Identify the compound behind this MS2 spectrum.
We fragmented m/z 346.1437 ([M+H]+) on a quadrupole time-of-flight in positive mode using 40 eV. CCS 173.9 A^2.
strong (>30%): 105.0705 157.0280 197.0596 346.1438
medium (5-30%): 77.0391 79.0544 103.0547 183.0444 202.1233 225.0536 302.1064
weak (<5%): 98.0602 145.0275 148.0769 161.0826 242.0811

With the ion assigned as [M+H]+, the free molecule has mass 346.1437 - 1.0073 = 345.1364.
Candidates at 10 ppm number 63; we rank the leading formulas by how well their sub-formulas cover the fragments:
C12H17F2N7O3 +1.0 ppm, 100%
C17H20ClN5O +2.3 ppm, 100%
C16H20N5O2P +2.8 ppm, 100%
C15H16FN7O2 +4.3 ppm, 100%
C15H19N7OS -2.2 ppm, 99%
Coverage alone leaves C17H20ClN5O and C12H17F2N7O3 tied. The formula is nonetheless C17H20ClN5O (+2.3 ppm, RDBE 10).
Annotated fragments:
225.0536 C9H10ClN4O+, loss of C8H11N
202.1233 C13H16NO+, loss of C4H5ClN4
197.0596 C8H10ClN4+, loss of C9H11NO
157.0280 C5H6ClN4+, loss of C12H15NO
105.0705 C8H9+, loss of C9H12ClN5O
Rough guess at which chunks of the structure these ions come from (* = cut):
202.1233 *CC1CC(=O)N(CCc2ccccc2)C1
197.0596 *CC(C*)CNc1ncnc(N)c1Cl
157.0280 *CNc1ncnc(N)c1Cl
105.0705 *CCc1ccccc1
Thus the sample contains 4-{[(6-amino-5-chloropyrimidin-4-yl)amino]methyl}-1-(2-phenylethyl)pyrrolidin-2-one (C17H20ClN5O), drawn as O=C1CC(CNc2ncnc(N)c2Cl)CN1CCc1ccccc1.
